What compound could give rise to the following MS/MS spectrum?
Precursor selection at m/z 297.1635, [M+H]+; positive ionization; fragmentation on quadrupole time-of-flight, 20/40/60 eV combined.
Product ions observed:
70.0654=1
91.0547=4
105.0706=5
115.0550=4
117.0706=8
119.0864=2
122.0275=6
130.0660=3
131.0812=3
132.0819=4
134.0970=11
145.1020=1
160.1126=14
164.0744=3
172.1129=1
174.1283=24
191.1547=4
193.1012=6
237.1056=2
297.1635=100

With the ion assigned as [M+H]+, the free molecule has mass 297.1635 - 1.0073 = 296.1562.
Entry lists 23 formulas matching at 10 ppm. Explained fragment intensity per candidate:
C13H18F2N6 +0.4 ppm, 95%
C15H24N2O2S +1.3 ppm, 100%
C15H21FN2O3 +8.8 ppm, 95%
Consensus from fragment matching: C15H24N2O2S (+1.3 ppm error, RDBE 5).
Breaking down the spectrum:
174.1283 C12H16N+, loss of C3H9NO2S
160.1126 C11H14N+, loss of C4H11NO2S
134.0970 C9H12N+, loss of C6H13NO2S
122.0275 C3H8NO2S+, loss of C12H17N
117.0706 C9H9+, loss of C6H16N2O2S
Fragments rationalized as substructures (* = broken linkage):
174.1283 *CC(C)N1CCc2ccccc2C1
160.1126 *C(C)N1CCc2ccccc2C1
134.0970 *N1CCc2ccccc2C1
122.0275 *NS(=O)(=O)C(C)C
Assigned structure N(CC(C)N1CCc2ccccc2C1)S(=O)(=O)C(C)C; molecular formula C15H24N2O2S.
Note: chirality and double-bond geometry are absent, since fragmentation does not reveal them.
